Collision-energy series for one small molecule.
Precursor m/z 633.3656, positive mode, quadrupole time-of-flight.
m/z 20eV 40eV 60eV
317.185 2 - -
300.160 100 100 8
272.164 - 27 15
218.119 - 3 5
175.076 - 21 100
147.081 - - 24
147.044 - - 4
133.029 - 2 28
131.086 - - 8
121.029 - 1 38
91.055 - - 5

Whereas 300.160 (C18H22NO3+) is the most intense fragment under gentle conditions, 175.076 (C11H11O2+) prevails under harsh ones.
Note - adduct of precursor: [2M+H]+
Fragment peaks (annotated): 300.160 C18H22NO3+, 272.164 C17H22NO2+, 175.076 C11H11O2+, 147.081 C10H11O+, 133.029 C8H5O2+, 121.029 C7H5O2+
Anyone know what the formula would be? C18H24N2O3
Structure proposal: CN(C(=O)c1ccccc1OCC1CC1)C1(C(N)=O)CCCC1
